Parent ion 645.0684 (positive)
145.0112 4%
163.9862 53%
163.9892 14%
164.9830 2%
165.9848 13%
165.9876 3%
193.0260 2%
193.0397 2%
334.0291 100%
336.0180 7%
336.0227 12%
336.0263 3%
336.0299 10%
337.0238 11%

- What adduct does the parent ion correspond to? [2M+Na]+
- Based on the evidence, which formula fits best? C14H14ClNO3S
- Please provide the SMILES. c1cc(C)c(C)cc1S(=O)(=O)Nc1cc(Cl)ccc1O
- Instrument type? Bruker timsTOF Pro 2
- CE: 40 eV
- Collision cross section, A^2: 248.4
